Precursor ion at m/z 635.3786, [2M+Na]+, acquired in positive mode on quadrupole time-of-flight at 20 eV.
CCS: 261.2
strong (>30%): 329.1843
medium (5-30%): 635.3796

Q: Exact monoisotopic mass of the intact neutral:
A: 306.1943
Q: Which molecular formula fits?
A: C17H26N2O3
